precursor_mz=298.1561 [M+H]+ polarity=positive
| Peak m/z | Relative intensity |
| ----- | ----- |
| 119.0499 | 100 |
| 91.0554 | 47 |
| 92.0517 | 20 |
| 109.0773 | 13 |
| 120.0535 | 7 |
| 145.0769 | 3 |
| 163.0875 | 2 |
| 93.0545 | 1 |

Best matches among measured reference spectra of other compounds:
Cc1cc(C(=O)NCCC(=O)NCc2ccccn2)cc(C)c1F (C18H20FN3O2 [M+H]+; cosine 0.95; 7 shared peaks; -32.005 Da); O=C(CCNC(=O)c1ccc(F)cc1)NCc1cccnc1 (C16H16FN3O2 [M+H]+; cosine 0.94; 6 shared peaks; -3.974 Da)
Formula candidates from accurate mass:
C10H19N9S (+1.4 ppm), C17H19N3O2 (+3.7 ppm), C14H23ClF3N (+5.8 ppm), C12H20ClN7 (+6.6 ppm), C10H16FN9O (+8.9 ppm); 22 CHNOPSFCl formulas within 10 ppm
Top-ranked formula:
C17H19N3O2
What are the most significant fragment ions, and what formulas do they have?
119.0499 C8H7O+; 109.0773 C6H9N2+; 91.0554 C7H7+
Structure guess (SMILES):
Cc1ccccc1C(=O)NCCC(=O)NCc1ccccn1
Instrument:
Bruker timsTOF Pro 2
CE:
40 eV
